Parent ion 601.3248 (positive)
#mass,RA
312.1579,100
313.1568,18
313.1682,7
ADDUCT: [2M+Na]+
FORMULA: C17H23NO3
FRAGMENTS: 312.1579 C17H23NNaO3+
INSTRUMENT: Bruker timsTOF Pro 2
COLLISION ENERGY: 60 eV
CCS: 257.0
